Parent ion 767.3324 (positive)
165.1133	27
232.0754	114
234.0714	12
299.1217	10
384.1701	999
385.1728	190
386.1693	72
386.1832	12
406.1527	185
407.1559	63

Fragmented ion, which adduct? [2M+H]+
State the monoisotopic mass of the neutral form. 383.1627
What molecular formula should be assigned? C16H25N5O4S
Anyone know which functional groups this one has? sulfonamide, urea, piperidine, pyrazole
Tentative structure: CC1(C)COc2c(S(=O)(=O)N3CCCC(N4CCNC4=O)C3)cnn2C1
Instrument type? Bruker timsTOF Pro 2
Collision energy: 40 eV
Collision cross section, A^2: 261.9
